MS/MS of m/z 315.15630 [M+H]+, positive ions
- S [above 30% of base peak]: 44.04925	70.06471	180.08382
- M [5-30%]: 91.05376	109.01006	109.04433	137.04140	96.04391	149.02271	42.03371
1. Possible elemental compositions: C15H18N6O2 (-0.3 ppm), C13H27ClO6 (-1.9 ppm), C10H18F4N6O (+3.8 ppm); 20 CHNOPSFCl formulas within 5 ppm
2. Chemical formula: C15H18N6O2
3. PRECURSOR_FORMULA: C15H19N6O2+
4. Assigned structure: c1(OCC(=O)NCc2nccc(N3CCCC3)n2)ncccn1
5. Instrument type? Orbitrap ID-X
6. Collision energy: NCE 60%
